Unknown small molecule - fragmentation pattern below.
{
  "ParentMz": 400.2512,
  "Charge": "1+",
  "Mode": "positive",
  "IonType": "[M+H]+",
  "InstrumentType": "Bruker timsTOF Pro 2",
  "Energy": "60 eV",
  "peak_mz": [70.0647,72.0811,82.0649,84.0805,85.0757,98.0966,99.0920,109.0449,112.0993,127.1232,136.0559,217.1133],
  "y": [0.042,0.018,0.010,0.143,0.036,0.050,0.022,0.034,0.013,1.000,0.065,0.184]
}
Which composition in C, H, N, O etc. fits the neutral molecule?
C22H30FN5O
Functional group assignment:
amide, secondary amine, tertiary amine, benzene ring, piperazine, imidazole, aryl fluoride
Translate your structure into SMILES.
CC1(C)CN(C(=O)C(C)(C)N2CCNCC2)C1c1nccn1-c1ccc(F)cc1
